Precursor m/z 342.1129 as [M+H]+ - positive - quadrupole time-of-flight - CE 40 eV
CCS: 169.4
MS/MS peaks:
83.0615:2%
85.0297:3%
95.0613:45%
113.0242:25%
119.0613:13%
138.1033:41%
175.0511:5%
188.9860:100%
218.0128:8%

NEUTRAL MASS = 341.1045
PRECURSOR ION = C14H20N3O5S+
FRAGMENTS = 188.9860 C6H5O5S+, 138.1033 C7H12N3+, 119.0613 C7H7N2+, 113.0242 C5H5O3+, 95.0613 C5H7N2+
FORMULA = C14H19N3O5S
RDBE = 7
GROUPS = ester; methoxy; sulfonamide; furan; pyrazole
SMILES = COC(=O)c1ccc(S(=O)(=O)N(Cc2cnn(C)c2)C(C)C)o1
